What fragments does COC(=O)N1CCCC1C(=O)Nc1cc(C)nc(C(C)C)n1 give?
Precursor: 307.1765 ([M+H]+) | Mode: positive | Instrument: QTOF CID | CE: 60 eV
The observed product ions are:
136.088 / 100 <C7H10N3+>, 152.119 / 97 <C8H14N3+>, 137.095 / 84, 82.065 / 41 <C5H8N+>, 128.071 / 34 <C6H10NO2+>, 84.081 / 32 <C5H10N+>, 83.061 / 22 <C4H7N2+>, 109.064 / 20, 178.098 / 14 <C9H12N3O+>, 163.074 / 12, 162.067 / 9 <C8H8N3O+>, 67.042 / 6 <C4H5N+>, 109.077 / 4, 70.065 / 4 <C4H8N+>, 135.092 / 3 <C8H11N2+>, 93.045 / 3 <C5H5N2+>, 150.103 / 2 <C8H12N3+>
CCS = 177.1
